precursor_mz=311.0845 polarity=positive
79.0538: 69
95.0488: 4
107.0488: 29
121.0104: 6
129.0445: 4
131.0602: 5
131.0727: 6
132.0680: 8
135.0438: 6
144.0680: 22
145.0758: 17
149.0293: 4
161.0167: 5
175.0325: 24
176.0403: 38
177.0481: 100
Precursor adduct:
[M+H]+
Molecular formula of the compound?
C17H14N2O2S
Structural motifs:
carboxylic acid, thioether, benzene ring
Which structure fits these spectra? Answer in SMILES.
Cc1nnc(SC(C(=O)O)c2ccccc2)c2ccccc12
Instrument:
Orbitrap ID-X
CE:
NCE 60
